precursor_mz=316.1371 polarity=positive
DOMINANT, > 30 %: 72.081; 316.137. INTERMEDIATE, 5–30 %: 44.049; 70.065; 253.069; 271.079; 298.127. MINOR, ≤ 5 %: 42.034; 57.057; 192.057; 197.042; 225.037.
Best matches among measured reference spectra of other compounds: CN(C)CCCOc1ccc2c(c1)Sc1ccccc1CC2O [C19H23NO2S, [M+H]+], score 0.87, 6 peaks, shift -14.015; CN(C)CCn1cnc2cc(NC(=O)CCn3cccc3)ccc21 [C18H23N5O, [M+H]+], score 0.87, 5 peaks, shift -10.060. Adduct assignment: [M+H]+. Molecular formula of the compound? C18H21NO2S. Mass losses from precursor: H2O (water) to 298.127, C2H7N (dimethylamine or ethylamine) to 271.079. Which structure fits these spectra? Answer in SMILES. CN(C)CCOc1cccc2c1Sc1ccccc1CC2O. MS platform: Orbitrap ID-X. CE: NCE 20/30/60 merged.
